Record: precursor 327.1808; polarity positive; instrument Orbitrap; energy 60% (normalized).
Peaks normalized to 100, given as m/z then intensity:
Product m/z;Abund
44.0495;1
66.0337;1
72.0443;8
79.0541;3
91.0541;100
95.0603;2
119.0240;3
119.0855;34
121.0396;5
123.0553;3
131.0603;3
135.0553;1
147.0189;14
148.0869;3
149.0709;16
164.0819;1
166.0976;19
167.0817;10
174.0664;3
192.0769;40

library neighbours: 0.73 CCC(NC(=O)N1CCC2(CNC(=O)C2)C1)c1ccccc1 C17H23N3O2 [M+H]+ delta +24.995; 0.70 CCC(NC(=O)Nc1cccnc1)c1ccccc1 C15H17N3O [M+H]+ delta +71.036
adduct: [M+H]+
formula: C18H22N4O2
smiles: CN(C)C(=O)c1ccnc(NC(=O)NC(C)(C)c2ccccc2)c1
